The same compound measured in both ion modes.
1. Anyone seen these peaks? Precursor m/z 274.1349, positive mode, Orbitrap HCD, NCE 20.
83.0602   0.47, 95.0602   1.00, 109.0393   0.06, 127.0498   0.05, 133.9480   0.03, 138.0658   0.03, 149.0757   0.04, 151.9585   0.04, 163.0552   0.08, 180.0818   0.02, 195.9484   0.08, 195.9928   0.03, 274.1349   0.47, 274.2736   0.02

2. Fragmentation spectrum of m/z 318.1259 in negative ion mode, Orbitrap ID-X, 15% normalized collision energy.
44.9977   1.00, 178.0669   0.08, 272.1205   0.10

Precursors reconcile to 273.1276 from 274.1349 as [M+H]+, 273.1277 from 318.1259 as [M+HCOO]-.
FORMULA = C15H16FN3O
FRAGMENTS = from the [M+HCOO]- precursor, 272.1205 C15H15FN3O-, 178.0669 C10H9FNO-
SMILES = Cc1[nH]ncc1CNC(=O)C1CC1c1ccc(F)cc1
